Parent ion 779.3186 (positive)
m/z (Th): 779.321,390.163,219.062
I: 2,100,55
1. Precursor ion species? [2M+H]+
2. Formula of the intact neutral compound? C20H21F2N3O3
3. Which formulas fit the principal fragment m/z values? 219.062 C13H9F2O+
4. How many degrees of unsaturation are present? 11
5. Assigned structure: CCN1CCN(C(=O)NCc2ccc(Oc3ccccc3F)c(F)c2)CC1=O
6. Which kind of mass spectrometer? Bruker timsTOF Pro 2
7. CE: 20 eV
8. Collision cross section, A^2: 260.8
